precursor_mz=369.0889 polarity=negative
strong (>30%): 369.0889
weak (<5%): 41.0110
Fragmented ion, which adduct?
[M-H]-
Assigned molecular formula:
C17H17F3N2O2S
MS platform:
Orbitrap ID-X
Which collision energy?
NCE 20
